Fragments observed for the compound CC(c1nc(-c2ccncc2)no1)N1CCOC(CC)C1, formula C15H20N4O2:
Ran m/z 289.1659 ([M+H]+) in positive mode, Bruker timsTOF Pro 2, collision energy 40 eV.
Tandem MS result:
strong (>30%): 142.1235
medium (5-30%): 105.0446 113.0825 121.0401 148.0510
weak (<5%): 70.0652 86.0987 98.0972 100.0778 112.1115
Collision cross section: 180.3
